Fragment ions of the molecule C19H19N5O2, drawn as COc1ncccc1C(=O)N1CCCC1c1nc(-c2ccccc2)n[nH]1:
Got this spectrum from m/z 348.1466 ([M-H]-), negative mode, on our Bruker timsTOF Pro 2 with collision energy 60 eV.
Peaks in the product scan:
strong (>30%): 184.0884 [C11H10N3-]
medium (5-30%): 183.0799 196.0868 [C12H10N3-] 94.0304 [C5H4NO-] 119.0250 [C6H3N2O-] 115.0424
weak (<5%): 158.0722 [C9H8N3-] 116.0508 137.0357 [C6H5N2O2-] 288.0877 [C16H10N5O-] 168.0814 156.0829 182.0716 [C11H8N3-] 261.0792 [C15H9N4O-]
